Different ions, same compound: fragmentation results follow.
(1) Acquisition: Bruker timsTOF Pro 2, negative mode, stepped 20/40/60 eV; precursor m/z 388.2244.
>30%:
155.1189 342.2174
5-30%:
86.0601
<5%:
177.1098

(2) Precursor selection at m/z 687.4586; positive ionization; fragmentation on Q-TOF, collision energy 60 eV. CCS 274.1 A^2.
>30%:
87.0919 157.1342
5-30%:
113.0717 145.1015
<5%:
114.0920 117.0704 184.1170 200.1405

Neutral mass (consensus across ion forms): 343.2262 from 388.2244 as [M+HCOO]-; 343.2257 from 687.4586 as [2M+H]+
1. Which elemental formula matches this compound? C20H29N3O2
2. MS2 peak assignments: from the [2M+H]+ precursor, 157.1342 C8H17N2O+, 145.1015 C11H13+, 113.0717 C5H9N2O+, 87.0919 C4H11N2+
3. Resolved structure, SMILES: CC(C)C(=O)N1CCN(C(=O)NC2CC(C)(c3ccccc3)C2)CC1
